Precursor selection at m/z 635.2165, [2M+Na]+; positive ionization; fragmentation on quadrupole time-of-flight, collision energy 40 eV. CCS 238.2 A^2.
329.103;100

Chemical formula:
C16H19ClN2O2
Precursor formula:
C32H38Cl2N4NaO4+
